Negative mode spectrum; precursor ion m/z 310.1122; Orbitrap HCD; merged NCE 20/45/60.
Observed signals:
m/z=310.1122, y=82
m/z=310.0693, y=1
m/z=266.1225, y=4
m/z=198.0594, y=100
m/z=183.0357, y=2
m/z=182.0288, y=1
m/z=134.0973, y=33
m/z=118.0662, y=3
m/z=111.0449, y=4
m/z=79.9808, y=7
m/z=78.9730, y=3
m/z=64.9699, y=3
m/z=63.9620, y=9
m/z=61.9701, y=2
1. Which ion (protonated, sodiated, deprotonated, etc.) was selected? [M-H]-
2. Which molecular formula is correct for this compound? C15H21NO4S
3. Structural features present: carboxylic acid; sulfonamide; benzene ring
4. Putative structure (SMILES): CC(C)c1ccc(S(=O)(=O)NC2CCC(C(=O)O)C2)cc1
5. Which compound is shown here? rac-(1R,3S)-3-[4-(propan-2-yl)benzenesulfonamido]cyclopentane-1-carboxylic acid
